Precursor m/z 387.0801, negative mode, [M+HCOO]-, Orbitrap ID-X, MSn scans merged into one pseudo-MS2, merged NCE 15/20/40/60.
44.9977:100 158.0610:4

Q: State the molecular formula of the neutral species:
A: C15H19ClN2O3S
Q: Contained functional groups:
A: sulfone, urea, benzene ring, aryl chloride
Q: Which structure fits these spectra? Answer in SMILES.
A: O=C(NC1CCCC1)N1CC(S(=O)(=O)c2ccc(Cl)cc2)C1
